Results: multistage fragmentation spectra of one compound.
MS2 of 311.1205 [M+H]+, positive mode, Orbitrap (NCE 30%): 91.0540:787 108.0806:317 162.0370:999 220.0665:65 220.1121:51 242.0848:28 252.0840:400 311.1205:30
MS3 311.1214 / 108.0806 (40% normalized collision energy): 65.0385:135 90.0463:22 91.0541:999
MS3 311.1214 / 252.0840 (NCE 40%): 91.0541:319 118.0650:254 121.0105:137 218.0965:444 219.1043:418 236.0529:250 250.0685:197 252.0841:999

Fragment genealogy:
C18H19N2OS+, minus C11H9NOS gives C7H10N+
C18H19N2OS+, minus C2H5NO gives C16H14NS+
- Molecular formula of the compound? C18H18N2OS
- Annotation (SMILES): Cn1cc(SCC(=O)NCc2ccccc2)c2ccccc21
